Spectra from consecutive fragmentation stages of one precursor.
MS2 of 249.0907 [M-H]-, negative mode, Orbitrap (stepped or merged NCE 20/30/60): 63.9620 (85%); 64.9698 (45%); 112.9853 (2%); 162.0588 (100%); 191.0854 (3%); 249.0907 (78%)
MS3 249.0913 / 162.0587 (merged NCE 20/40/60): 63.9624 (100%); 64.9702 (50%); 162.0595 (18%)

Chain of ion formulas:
C9H17N2O4S-, minus C3H5NO2 gives C6H12NO2S-
Give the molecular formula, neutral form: C9H18N2O4S
Which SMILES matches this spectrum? CC1CCCCN1S(=O)(=O)N(C)CC(=O)O
